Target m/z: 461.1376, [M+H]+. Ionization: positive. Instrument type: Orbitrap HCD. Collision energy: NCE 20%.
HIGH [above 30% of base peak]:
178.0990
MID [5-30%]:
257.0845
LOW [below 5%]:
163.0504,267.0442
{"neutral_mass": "460.1304", "candidate_formulas": "C22H24N2O7S (-0.2 ppm), C18H28F3O6PS (+1.5 ppm), C10H19ClF6N10O2 (+3.9 ppm), C21H27F2O5PS (+4.0 ppm), C27H21FO6 (-4.1 ppm); 174 CHNOPSFCl formulas within 5 ppm", "formula": "C22H24N2O7S", "precursor_ion": "C22H25N2O7S+", "smiles": "c1ccc2c(c1NC(C)=O)C(=O)N(C(CS(C)(=O)=O)c1ccc(OC)c(OCC)c1)C2=O", "name": "Apremilast"}
